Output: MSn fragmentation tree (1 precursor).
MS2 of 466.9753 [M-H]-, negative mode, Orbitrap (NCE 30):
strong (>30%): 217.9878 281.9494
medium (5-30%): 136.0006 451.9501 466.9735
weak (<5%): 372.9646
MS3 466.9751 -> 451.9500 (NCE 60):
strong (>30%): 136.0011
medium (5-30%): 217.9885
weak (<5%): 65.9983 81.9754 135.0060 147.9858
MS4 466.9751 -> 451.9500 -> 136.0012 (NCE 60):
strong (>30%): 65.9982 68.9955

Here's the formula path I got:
C16H11ClF3N2O5S2- -(CH3)-> C15H8ClF3N2O5S2- -(C11H7ClNO4S2)-> C4HF3NO-
{"formula": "C16H12ClF3N2O5S2", "smiles": "COc1cc(Cl)c(NS(=O)(=O)c2cc(-c3cc(C(F)(F)F)on3)cs2)c(OC)c1"}
